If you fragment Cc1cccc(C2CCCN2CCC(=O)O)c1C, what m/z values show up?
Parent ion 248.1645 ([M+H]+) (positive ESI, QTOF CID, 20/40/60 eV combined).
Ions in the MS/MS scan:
m/z | I(rel) | assignment
77.0394 | 3 | C6H5+
91.0547 | 14 | C7H7+
103.0544 | 3 | C8H7+
105.0703 | 14 | C8H9+
115.0548 | 11 | C9H7+
116.0624 | 5 | C9H8+
117.0703 | 10 | C9H9+
119.0860 | 21 | C9H11+
127.0548 | 5 | C10H7+
128.0631 | 20 | C10H8+
129.0704 | 49 | C10H9+
131.0860 | 16 | C10H11+
141.0709 | 3 | C11H9+
142.0796 | 5 | C11H10+
143.0859 | 6 | C11H11+
144.0940 | 29 | C11H12+
157.1020 | 3 | C12H13+
159.1175 | 100 | C12H15+
188.1441 | 5 | C13H18N+
248.1653 | 59 | C15H22NO2+
CCS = 157.3
